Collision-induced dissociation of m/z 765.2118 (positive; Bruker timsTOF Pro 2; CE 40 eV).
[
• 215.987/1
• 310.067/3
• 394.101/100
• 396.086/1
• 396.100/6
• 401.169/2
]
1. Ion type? [2M+Na]+
2. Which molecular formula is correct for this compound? C16H19F2N3O3S
3. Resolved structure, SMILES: Cc1nc(C2(NS(=O)(=O)c3c(F)cccc3F)CCCCCC2)no1
